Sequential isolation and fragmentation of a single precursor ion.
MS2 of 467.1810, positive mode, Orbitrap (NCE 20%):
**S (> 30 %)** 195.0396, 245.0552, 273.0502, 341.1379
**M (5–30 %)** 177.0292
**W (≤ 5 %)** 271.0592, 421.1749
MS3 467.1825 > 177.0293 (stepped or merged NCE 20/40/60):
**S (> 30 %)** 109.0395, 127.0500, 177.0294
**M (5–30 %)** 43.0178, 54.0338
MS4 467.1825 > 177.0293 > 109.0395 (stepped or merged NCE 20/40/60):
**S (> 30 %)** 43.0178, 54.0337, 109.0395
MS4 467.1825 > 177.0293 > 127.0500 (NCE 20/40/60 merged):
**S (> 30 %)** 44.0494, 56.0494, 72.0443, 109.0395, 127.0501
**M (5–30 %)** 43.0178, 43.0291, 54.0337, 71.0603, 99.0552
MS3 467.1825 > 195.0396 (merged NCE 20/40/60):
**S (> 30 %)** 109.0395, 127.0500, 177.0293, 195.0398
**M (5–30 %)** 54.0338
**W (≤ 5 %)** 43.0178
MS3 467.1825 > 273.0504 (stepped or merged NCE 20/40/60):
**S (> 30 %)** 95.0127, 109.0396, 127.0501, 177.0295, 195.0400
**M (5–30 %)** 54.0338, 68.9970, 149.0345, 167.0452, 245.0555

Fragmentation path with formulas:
C25H27N2O7+ -(C17H22O4)-> C8H5N2O3+ -(C3O2)-> C5H5N2O+
C25H27N2O7+ -(C17H20O3)-> C8H7N2O4+
C25H27N2O7+ -(C12H18O2)-> C13H9N2O5+
1. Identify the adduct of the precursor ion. [M+H]+
2. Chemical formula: C25H26N2O7
3. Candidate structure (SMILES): COc1cc(C2C(C(=O)c3ccco3)=C(O)C(=O)N2c2cc(C)on2)ccc1OCCC(C)C
